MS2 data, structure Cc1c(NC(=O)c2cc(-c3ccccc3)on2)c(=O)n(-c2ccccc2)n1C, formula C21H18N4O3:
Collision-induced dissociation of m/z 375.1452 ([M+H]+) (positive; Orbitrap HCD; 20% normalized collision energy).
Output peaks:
56.0493 4
105.0332 4
158.0598 4 C10H8NO+
190.0496 10
200.0816 13 C11H10N3O+
230.0923 3 C12H12N3O2+
254.0921 5
275.0815 6
330.1234 5
357.1340 15 C21H17N4O2+
375.1444 100 C21H19N4O3+
